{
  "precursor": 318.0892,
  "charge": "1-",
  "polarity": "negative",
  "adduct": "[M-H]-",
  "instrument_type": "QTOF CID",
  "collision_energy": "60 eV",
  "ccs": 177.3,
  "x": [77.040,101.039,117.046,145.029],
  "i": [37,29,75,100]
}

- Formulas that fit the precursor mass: C18H13N3O3 (+2.5 ppm), C9H18N7O2PS (-4.9 ppm), C13H19F2N3S2 (-7.4 ppm), C18H16ClF2N (+8.0 ppm); 61 CHNOPSFCl formulas within 10 ppm
- Anyone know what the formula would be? C18H13N3O3
- Which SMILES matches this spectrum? O=C(NCc1nc2ccccc2[nH]1)c1cc(=O)c2ccccc2o1
- Proposed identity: N-[(1H-1,3-benzodiazol-2-yl)methyl]-4-oxo-4H-chromene-2-carboxamide
